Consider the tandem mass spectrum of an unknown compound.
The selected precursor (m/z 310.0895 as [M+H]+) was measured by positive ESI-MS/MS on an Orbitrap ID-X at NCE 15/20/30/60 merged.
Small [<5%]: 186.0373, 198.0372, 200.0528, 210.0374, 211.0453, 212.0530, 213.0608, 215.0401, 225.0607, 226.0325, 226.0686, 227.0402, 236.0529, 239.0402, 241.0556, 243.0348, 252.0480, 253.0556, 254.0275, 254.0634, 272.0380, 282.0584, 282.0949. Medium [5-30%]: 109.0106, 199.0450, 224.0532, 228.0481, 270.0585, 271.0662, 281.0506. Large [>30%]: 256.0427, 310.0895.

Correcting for [M+H]+, the parent compound comes out at 310.0895 - 1.0073 = 309.0822 Da.
25 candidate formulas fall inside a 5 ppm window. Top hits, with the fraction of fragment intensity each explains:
C10H11N7O5 +0.2 ppm, 96%
C18H15NO2S -0.4 ppm, 99%
C12H14F3NO5 -0.6 ppm, 96%
C9H17FN5O2PS -0.8 ppm, 99%
Result: C18H15NO2S (-0.4 ppm, RDBE 12). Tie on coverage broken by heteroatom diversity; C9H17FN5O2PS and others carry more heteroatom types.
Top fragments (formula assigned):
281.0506 C16H11NO2S+, loss of C2H5
270.0585 C15H12NO2S+, loss of C3H4
256.0427 C14H10NO2S+, loss of C4H6
228.0481 C13H10NOS+, loss of C5H6O
224.0532 C14H10NS+, loss of C4H6O2
Likely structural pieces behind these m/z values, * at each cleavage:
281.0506 *Oc1cc(-c2nc3ccccc3s2)ccc1OCC#C
270.0585 *Oc1ccc(-c2nc3ccccc3s2)cc1OCC
These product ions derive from c12ccccc1sc(-c1ccc(OCC#C)c(OCC)c1)n2, molecular formula C18H15NO2S.
